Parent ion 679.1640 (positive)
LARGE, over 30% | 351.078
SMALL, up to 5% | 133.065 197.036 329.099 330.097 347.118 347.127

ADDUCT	[2M+Na]+
FORMULA	C17H16N2O3S
SMILES	C1c2ccccc2C(NS(=O)(=O)Cc2cccc(C#N)c2)C1O
INSTRUMENT	Bruker timsTOF Pro 2
COLLISION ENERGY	20 eV
CCS	235.8
